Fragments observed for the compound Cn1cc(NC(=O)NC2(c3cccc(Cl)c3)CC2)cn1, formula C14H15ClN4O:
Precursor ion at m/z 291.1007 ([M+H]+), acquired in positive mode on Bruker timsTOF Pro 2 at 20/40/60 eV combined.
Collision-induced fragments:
- 81.045 -> I=5 "C4H5N2+"
- 82.053 -> I=3 "C4H6N2+"
- 96.056 -> I=3 "C4H6N3+"
- 97.040 -> I=3 "C4H5N2O+"
- 115.055 -> I=12 "C9H7+"
- 116.062 -> I=9 "C9H8+"
- 124.051 -> I=100 "C5H6N3O+"
- 151.032 -> I=4 "C9H8Cl+"
- 168.058 -> I=31 "C9H11ClN+"
- 291.101 -> I=61 "C14H16ClN4O+"
Ion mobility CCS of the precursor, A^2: 173.2
